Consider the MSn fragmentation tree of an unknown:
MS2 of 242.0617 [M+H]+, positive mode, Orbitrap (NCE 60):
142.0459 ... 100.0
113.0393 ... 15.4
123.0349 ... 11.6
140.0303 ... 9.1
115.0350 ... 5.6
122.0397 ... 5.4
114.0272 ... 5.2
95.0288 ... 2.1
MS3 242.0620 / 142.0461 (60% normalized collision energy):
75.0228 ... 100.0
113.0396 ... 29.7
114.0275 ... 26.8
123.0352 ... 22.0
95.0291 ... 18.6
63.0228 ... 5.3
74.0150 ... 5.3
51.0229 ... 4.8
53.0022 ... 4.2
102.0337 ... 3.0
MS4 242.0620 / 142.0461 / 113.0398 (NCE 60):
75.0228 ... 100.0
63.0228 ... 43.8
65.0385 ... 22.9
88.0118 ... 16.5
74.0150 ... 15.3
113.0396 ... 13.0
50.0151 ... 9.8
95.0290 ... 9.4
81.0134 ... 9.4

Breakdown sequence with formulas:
C11H10F2NO3+, minus C4H4O3 gives C7H6F2N+
Formula	C11H9F2NO3
Smiles	c1cc(F)cc(F)c1N1CC(C(=O)O)CC1=O
